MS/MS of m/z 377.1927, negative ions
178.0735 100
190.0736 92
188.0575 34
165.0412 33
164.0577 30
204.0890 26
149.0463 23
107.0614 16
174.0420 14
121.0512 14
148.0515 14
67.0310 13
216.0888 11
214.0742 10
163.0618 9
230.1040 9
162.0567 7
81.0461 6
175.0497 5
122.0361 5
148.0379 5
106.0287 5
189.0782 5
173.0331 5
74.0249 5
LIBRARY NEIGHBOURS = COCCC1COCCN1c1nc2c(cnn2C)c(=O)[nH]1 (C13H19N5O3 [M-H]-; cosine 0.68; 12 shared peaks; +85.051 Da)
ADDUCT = [M-H]-
NEUTRAL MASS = 378.2016
FORMULA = C17H26N6O4
SMILES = CC(C)OCC(=O)NCC1(C)CN(c2nc3c(cnn3C)c(=O)[nH]2)CCO1
INSTRUMENT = Bruker timsTOF Pro 2
COLLISION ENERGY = 60 eV
CCS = 190.0
